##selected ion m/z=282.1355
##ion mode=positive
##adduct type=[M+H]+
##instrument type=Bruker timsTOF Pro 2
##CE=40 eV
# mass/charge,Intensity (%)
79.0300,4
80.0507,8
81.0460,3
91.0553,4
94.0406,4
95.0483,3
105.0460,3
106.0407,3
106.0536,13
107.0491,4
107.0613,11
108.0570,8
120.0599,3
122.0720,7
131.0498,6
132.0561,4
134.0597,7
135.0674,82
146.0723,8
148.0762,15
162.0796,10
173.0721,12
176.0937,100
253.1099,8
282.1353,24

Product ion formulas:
176.0937 C8H10N5+, 148.0762 C9H10NO+, 135.0674 C6H7N4+
Suggest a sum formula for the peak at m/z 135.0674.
C6H7N4+
Determine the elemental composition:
C15H15N5O
Known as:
4-{2-methyl-[1,2,4]triazolo[1,5-b]pyridazin-6-yl}-2,3,4,5-tetrahydro-1,4-benzoxazepine
Structure, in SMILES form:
Cc1nc2ccc(N3CCOc4ccccc4C3)nn2n1
